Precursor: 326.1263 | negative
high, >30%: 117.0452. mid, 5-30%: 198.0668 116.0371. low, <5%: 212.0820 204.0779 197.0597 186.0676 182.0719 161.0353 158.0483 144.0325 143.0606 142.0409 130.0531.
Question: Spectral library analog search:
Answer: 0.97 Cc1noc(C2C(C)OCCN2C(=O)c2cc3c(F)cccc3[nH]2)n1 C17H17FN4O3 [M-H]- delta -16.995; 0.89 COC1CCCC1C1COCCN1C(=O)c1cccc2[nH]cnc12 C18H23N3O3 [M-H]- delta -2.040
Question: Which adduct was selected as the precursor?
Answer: [M-H]-
Question: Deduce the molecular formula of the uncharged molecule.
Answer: C16H17N5O3
Question: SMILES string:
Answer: C(=O)(c1cc2cnccc2[nH]1)N1CCOC(C)C1c1nc(C)no1
Question: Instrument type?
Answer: Bruker timsTOF Pro 2
Question: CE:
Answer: 40 eV
Question: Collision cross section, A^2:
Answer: 180.3
